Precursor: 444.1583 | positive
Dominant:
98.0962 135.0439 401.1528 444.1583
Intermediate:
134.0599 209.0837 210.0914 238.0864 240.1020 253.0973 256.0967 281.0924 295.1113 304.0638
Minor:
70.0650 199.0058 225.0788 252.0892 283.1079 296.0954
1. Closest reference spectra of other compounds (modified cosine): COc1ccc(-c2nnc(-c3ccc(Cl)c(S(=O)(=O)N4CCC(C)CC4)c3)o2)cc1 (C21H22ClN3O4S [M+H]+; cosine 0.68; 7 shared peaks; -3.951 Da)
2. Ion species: [M+H]+
3. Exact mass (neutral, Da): 443.1515
4. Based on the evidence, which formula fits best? C22H25N3O5S
5. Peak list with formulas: 281.0924 C16H13N2O3+; 253.0973 C15H13N2O2+; 98.0962 C6H12N+
6. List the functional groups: methoxy, sulfonamide, benzene ring
7. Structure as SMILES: COc1ccccc1-c1nnc(-c2ccc(OC)c(S(=O)(=O)N3CCCCCC3)c2)o1
8. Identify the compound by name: 1-{2-METHOXY-5-[5-(2-METHOXYPHENYL)-1,3,4-OXADIAZOL-2-YL]BENZENESULFONYL}AZEPANE
9. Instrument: Orbitrap ID-X
10. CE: NCE 45
